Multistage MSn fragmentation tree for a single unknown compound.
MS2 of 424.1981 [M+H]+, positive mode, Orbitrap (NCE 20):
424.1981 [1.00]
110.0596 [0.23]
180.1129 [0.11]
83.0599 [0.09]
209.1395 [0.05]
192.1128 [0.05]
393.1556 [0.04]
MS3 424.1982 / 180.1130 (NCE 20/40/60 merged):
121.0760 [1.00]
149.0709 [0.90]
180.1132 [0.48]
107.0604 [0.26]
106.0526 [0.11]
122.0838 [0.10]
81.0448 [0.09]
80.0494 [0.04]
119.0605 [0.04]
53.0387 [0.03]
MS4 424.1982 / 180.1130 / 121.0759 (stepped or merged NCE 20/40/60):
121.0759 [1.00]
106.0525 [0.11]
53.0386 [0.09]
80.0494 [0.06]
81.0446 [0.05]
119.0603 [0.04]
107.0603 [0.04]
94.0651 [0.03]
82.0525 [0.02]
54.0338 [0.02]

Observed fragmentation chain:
C22H26N5O4+, minus C13H12N2O3 gives C9H14N3O+, minus C2H5NO gives C7H9N2+
So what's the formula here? C22H25N5O4. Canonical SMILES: CN1C(=O)CC(CNC(=O)CCCN2C(=O)c3ccccc3C2=O)C1c1nccn1C.
